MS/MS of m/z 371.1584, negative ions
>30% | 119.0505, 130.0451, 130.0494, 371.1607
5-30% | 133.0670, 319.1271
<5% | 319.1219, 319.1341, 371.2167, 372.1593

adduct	[M-H]-
candidate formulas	C14H22F2N8S (+0.2 ppm), C18H23F3N2O3 (-1.1 ppm), C12H24N10S2 (+8.0 ppm); 82 CHNOPSFCl formulas within 10 ppm
formula	C18H23F3N2O3
smiles	COC1(C(F)(F)F)CCN(C(=O)NC(C)C2COc3ccccc32)CC1
name	N-[1-(2,3-dihydro-1-benzofuran-3-yl)ethyl]-4-methoxy-4-(trifluoromethyl)piperidine-1-carboxamide
instrument	Bruker timsTOF Pro 2
collision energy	20/40/60 eV combined
ccs	184.7
